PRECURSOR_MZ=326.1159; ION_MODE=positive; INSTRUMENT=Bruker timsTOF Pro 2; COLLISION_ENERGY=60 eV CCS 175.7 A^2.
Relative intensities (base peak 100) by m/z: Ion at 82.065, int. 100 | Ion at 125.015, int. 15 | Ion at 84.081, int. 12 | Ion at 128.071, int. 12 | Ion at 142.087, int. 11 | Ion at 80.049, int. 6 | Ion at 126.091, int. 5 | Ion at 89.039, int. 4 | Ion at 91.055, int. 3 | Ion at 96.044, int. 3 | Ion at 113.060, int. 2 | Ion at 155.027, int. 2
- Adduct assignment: [M+H]+
- Which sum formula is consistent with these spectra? C16H20ClNO4
- Please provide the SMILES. COC(=O)C1CCN(C(=O)COc2c(C)cccc2Cl)CC1
- Molecule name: methyl 1-[2-(2-chloro-6-methylphenoxy)acetyl]piperidine-4-carboxylate
